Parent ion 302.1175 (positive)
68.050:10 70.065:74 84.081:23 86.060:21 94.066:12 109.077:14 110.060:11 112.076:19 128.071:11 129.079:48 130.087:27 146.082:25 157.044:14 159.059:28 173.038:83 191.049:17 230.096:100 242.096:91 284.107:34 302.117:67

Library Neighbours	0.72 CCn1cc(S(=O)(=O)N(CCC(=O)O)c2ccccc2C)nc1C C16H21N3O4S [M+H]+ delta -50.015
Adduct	[M+H]+
Formula	C12H19N3O4S
Fragments	284.107 C12H18N3O3S+, 242.096 C10H16N3O2S+, 230.096 C9H16N3O2S+, 173.038 C6H9N2O2S+, 130.087 C6H12NO2+, 129.079 C6H11NO2+, 84.081 C5H10N+, 70.065 C4H8N+
Smiles	C(=O)(O)CCN(C1CC1)S(=O)(=O)c1cnc(C(C)C)[nH]1
Instrument	Bruker timsTOF Pro 2
Collision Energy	stepped 20/40/60 eV
Ccs	164.3
